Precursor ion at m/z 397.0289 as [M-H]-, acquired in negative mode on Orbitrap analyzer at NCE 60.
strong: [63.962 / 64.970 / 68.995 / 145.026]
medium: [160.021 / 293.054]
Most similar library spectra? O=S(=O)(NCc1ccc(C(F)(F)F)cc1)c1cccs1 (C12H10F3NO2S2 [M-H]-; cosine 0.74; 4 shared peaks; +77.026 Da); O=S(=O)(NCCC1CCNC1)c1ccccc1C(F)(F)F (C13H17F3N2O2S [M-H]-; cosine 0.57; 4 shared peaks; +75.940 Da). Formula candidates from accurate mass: C25H7ClN4 (+0.6 ppm), C9H13Cl2FN10OS (+1.5 ppm), C18H13ClF2O6 (-1.7 ppm), C17H13F3N2O2S2 (-2.2 ppm), C13H10F4N2O8 (-2.9 ppm); 128 CHNOPSFCl formulas within 5 ppm. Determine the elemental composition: C17H13F3N2O2S2. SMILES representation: c1cccc(C(F)(F)F)c1S(=O)(=O)NCc1ccnc(-c2ccsc2)c1.
